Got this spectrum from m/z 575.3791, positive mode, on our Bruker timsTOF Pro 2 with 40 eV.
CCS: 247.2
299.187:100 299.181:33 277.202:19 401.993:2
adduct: [2M+Na]+
neutral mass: 276.1950
formula: C15H24N4O
